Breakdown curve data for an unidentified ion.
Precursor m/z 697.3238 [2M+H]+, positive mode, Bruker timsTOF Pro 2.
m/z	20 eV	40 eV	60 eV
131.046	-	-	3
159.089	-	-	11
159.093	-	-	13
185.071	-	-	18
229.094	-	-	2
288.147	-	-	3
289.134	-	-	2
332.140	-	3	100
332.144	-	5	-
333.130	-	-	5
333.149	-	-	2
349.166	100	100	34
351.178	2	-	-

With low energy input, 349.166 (C20H21N4O2+) is the prominent product ion; with high energy input, 332.140 (C20H18N3O2+) is.
- For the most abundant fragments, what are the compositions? 349.166 C20H21N4O2+; 332.140 C20H18N3O2+; 185.071 C11H9N2O+; 159.093 C10H11N2+
- What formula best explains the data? C20H20N4O2
- Compound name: N-[2-(3-carbamoylphenyl)ethyl]-2-methyl-1-phenyl-1H-imidazole-5-carboxamide
- Give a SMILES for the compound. Cc1ncc(C(=O)NCCc2cccc(C(N)=O)c2)n1-c1ccccc1
